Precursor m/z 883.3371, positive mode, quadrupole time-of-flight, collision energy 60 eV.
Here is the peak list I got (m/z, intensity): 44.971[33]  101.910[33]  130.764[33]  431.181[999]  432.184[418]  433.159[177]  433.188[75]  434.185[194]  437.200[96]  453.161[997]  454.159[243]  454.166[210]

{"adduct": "[2M+Na]+", "formula": "C23H27FN2O3S", "precursor_ion": "C46H54F2N4NaO6S2+", "groups": "amide; sulfonamide; benzene ring; aryl fluoride", "smiles": "CN(C)S(=O)(=O)c1cccc2c1CCN(C(=O)C1(c3cccc(F)c3)CCCC1)C2", "name": "2-[1-(3-fluorophenyl)cyclopentanecarbonyl]-N,N-dimethyl-1,2,3,4-tetrahydroisoquinoline-5-sulfonamide"}
